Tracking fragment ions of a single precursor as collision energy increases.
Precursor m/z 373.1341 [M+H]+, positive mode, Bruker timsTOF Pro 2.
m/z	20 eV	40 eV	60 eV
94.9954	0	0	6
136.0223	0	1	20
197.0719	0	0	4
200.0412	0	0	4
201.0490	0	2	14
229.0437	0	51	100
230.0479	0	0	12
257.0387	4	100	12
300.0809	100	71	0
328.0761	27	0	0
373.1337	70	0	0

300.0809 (C15H14N3O2S+) dominates at low energy and 229.0437 (C12H9N2OS+) at high energy.
Question: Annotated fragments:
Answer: 328.0761 C16H14N3O3S+, 300.0809 C15H14N3O2S+, 257.0387 C13H9N2O2S+, 229.0437 C12H9N2OS+, 201.0490 C11H9N2S+
Question: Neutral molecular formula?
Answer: C18H20N4O3S
Question: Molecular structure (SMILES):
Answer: Cc1nc(-c2ccco2)nc2sc(C(=O)NC(C)C(=O)N(C)C)c(C)c12
